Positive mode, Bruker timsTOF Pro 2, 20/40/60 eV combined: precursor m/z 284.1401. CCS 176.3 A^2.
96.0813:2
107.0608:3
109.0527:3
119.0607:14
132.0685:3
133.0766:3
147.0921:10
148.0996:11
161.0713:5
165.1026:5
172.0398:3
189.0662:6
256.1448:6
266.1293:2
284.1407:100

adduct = [M+H]+
neutral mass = 283.1321
candidate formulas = C8H19ClFN7O (+1.6 ppm), C16H17N3O2 (+2.6 ppm), C8H21N5O4S (+4.9 ppm), C8H22ClN7S (-6.2 ppm), C13H21N3O2S (-9.3 ppm); 20 CHNOPSFCl formulas within 10 ppm
formula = C16H17N3O2
fragments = 148.0996 C9H12N2+; 147.0921 C9H11N2+; 119.0607 C7H7N2+
smiles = O=C(Nc1ccc(O)cc1)c1ccnc(C2CCCC2)n1
